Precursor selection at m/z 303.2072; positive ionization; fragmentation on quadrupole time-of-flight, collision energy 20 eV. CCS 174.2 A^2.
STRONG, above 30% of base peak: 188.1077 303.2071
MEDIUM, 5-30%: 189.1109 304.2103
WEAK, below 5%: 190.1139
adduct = [M+H]+
candidate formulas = C18H26N2O2 (+1.6 ppm), C16H31O3P (-3.8 ppm), C17H31ClO2 (-4.4 ppm), C13H27ClN6 (+4.5 ppm); 11 CHNOPSFCl formulas within 10 ppm
formula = C18H26N2O2
fragments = 188.1077 C12H14NO+
groups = lactam; secondary amine; benzene ring
smiles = O=C1CCCN1CC(NCC1CCCCO1)c1ccccc1
